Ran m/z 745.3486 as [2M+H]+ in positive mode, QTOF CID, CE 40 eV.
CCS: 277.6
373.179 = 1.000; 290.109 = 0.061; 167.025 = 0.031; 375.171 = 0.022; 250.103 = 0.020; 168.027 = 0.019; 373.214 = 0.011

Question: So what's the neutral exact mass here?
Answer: 372.1717
Question: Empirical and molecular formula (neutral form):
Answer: C20H25ClN4O
Question: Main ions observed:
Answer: 373.179 C20H26ClN4O+; 167.025 C9H8ClO+
Question: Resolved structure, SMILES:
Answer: Cc1cc(Cl)c(C(=O)N2CCCCC2c2nnc3n2CCCC3)cc1C
